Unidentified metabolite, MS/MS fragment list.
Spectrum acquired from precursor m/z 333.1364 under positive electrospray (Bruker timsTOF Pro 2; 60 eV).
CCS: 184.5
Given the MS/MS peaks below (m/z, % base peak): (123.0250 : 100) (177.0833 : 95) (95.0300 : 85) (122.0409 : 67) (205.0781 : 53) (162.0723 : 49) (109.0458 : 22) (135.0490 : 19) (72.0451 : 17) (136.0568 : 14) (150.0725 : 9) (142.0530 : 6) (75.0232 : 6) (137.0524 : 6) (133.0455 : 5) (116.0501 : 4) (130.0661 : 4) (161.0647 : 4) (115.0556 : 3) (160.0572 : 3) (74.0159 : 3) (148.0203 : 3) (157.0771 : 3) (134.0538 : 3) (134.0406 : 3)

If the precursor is [M+H]+, then M = 333.1364 - 1.0073 = 332.1291 Da.
Of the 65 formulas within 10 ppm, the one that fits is C16H17FN4O3 (+2.0 ppm, RDBE 10).
Given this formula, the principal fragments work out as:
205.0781 C11H10FN2O+, loss of C5H8N2O2
177.0833 C10H10FN2+, loss of C6H8N2O3
142.0530 C9H6N2+, loss of C7H12FN2O3
109.0458 C7H6F+, loss of C9H12N4O3; fluorobenzyl
95.0300 C6H4F+, loss of C10H14N4O3
75.0232 C6H3+, loss of C10H15FN4O3
72.0451 C3H6NO+, loss of C13H12FN3O2
Which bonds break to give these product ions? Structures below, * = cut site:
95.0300 *c1cccc(F)c1
75.0232 *c1cccc(*)c1
72.0451 *C1(O)CNC1
Verdict: CC1(c2nnc(-c3cccc(F)c3)o2)CN(C(=O)C2(O)CNC2)C1 (formula C16H17FN4O3).
